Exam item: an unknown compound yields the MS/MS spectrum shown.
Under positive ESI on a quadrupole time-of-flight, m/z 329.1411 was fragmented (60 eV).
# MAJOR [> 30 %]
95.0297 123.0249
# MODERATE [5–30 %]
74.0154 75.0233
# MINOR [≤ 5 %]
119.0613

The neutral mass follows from [M+H]+ as 329.1411 - 1.0073 = 328.1338 Da.
Accurate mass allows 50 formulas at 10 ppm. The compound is C17H17FN4O2 (+0.8 ppm, 11 rings plus double bonds).
Assign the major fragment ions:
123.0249 C7H4FO+, loss of C10H14N4O
95.0297 C6H4F+, loss of C11H14N4O2
75.0233 C6H3+, loss of C11H15FN4O2
Everything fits NC(=O)c1ccc(N2CCN(C(=O)c3cccc(F)c3)CC2)nc1, a C17H17FN4O2 molecule.
